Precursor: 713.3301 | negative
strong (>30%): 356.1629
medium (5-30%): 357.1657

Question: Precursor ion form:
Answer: [2M-H]-
Question: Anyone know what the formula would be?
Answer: C19H23N3O4
Question: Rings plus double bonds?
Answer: 10
Question: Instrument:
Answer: Bruker timsTOF Pro 2
Question: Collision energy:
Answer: 20 eV
Question: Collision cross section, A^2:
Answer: 266.2
